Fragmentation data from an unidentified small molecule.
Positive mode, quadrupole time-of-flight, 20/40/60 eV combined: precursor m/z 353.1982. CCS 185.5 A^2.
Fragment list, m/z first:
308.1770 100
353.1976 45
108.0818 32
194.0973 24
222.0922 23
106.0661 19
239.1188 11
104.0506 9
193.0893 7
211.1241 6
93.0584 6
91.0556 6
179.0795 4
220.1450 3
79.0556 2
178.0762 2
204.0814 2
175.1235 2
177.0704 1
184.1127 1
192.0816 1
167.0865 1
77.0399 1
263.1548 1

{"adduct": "[M+H]+", "fragments": "308.1770 C19H22N3O+; 239.1188 C15H15N2O+; 222.0922 C15H12NO+; 194.0973 C14H12N+; 193.0893 C14H11N+; 108.0818 C7H10N+; 106.0661 C7H8N+; 104.0506 C7H6N+", "neutral_losses": "CH3NO (formamide (or NH3 + CO)) to 308.1770", "formula": "C20H24N4O2", "rdbe": "11", "groups": "amide; primary amine; tertiary amine; benzene ring; pyrrolidine", "name": "1-{[3-(2-amino-2-phenylacetamido)phenyl]methyl}pyrrolidine-2-carboxamide", "smiles": "NC(=O)C1CCCN1Cc1cccc(NC(=O)C(N)c2ccccc2)c1"}
